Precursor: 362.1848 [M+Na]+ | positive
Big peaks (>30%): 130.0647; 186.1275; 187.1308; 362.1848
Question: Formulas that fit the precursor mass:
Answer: C12H27ClFN7O (+1.8 ppm), C11H27FN7O2P (+2.3 ppm), C20H25N3O2 (+2.7 ppm), C10H26FN9OS (-2.7 ppm), C17H29ClF3N (+4.5 ppm); 15 CHNOPSFCl formulas within 5 ppm
Question: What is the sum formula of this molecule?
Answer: C20H25N3O2
Question: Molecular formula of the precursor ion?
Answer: C20H25N3NaO2+
Question: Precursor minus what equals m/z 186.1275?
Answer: C7H9N2NaO2
Question: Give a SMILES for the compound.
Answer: CCC(C)C(C(=O)NCCn1cccc1)N1Cc2ccccc2C1=O
Question: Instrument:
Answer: Orbitrap ID-X
Question: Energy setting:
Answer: 45% (normalized)
